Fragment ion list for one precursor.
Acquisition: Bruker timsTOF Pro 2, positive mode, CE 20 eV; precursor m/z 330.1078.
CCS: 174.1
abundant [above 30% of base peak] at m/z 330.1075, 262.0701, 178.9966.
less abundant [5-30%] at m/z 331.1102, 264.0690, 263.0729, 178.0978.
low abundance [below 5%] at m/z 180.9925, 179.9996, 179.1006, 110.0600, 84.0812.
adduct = [M+H]+
formula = C17H16FN3OS
groups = amide, benzene ring, piperidine, thiophene, pyrazole, aryl fluoride
smiles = O=C(c1cc2cc(F)ccc2s1)N1CCCC(n2cccn2)C1
